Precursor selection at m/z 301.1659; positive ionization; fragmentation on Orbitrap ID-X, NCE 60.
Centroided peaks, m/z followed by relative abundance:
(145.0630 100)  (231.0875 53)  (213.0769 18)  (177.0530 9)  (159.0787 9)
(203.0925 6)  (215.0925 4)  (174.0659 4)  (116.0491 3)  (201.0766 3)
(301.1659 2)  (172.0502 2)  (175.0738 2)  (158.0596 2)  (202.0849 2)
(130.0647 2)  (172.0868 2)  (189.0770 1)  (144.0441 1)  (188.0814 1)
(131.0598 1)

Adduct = [M+H]+
Neutral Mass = 300.1586
Formula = C16H20N4O2
Rdbe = 9
Smiles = n1cn(-c2ccc(C(=O)N3CCOCC3(C)CC)cc2)cn1
